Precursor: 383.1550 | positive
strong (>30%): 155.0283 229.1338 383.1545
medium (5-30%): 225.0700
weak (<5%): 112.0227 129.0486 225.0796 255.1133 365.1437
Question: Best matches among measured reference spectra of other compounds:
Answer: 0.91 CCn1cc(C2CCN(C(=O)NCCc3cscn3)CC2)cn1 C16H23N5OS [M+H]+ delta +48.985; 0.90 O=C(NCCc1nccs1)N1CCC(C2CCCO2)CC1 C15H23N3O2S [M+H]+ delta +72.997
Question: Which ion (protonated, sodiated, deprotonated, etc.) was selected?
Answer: [M+H]+
Question: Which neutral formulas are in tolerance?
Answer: C20H22N4O2S (+3.6 ppm), C17H20F2N4O4 (+6.4 ppm), C21H25ClF2O2 (-8.9 ppm); 115 CHNOPSFCl formulas within 10 ppm
Question: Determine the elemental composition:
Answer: C20H22N4O2S
Question: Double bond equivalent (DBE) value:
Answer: 12
Question: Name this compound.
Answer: (2S,3S)-2-[1-(2-methylphenyl)-1H-pyrazol-5-yl]-N-[2-(1,3-thiazol-4-yl)ethyl]oxolane-3-carboxamide
Question: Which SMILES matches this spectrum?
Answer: Cc1ccccc1-n1nccc1C1OCCC1C(=O)NCCc1cscn1
Question: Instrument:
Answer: Bruker timsTOF Pro 2
Question: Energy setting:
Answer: 20 eV
Question: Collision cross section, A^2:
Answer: 191.6
